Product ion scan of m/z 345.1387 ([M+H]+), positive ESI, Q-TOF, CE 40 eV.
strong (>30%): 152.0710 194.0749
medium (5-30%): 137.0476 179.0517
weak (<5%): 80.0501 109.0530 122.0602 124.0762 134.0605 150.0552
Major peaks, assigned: 194.0749 C9H12N3S+; 152.0710 C8H10NO2+; 150.0552 C8H8NO2+; 124.0762 C7H10NO+. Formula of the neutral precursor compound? C17H20N4O2S. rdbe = 10. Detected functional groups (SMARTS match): methoxy, pyridine, thiophene, pyrimidine. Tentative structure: CCc1cc2c(N(C)Cc3c[nH]c(C)c(OC)c3=O)ncnc2s1.
